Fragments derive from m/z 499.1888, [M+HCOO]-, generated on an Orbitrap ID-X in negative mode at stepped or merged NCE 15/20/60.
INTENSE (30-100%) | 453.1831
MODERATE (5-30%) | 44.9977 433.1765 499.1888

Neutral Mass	454.1922
Formula	C24H32ClFO5
Fragments	453.1831 C24H31ClFO5-
Class	Lipids and lipid-like molecules > Steroids and steroid derivatives > Pregnane steroids
Smiles	CC1(C)OC2CC3C4CCC5=CC(=O)CCC5(C)C4(F)C(O)CC3(C)C2(C(=O)CCl)O1
Name	halcinonide
